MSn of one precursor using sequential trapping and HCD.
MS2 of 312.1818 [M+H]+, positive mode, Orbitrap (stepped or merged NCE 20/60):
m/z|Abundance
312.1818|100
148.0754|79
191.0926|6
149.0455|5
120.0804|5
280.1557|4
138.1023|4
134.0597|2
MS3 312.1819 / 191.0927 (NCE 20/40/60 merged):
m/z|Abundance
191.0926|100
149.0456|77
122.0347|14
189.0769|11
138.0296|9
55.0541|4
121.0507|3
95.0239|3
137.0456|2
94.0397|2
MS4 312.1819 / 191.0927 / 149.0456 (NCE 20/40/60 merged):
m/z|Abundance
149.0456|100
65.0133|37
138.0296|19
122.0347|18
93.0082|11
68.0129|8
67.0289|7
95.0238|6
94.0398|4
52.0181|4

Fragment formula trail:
C17H22N5O+, minus C8H11N gives C9H11N4O+, minus C3H6 gives C6H5N4O+
Q: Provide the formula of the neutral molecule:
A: C17H21N5O
Q: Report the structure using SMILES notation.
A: CN(C)c1ccc(C(=O)Nc2cnc(N3CCCC3)nc2)cc1
Q: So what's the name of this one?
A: 4-(DIMETHYLAMINO)-N-[2-(PYRROLIDIN-1-YL)PYRIMIDIN-5-YL]BENZAMIDE
